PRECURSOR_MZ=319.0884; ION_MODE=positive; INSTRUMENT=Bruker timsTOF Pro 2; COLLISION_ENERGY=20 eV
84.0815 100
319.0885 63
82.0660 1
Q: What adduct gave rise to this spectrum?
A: [M+H]+
Q: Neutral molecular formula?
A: C13H19ClN2O3S
Q: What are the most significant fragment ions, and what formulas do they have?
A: 84.0815 C5H10N+
Q: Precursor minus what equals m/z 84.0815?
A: C8H10ClNO3S
Q: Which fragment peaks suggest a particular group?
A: 84.0815 = tetrahydropyridinium (piperidine type)
Q: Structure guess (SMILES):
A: COc1ccc(S(=O)(=O)N(C)C2CCNCC2)cc1Cl
